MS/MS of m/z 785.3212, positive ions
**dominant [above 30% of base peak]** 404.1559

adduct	[2M+Na]+
formula	C19H22F3N3O2
instrument	Bruker timsTOF Pro 2
collision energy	stepped 20/40/60 eV
ccs	273.0
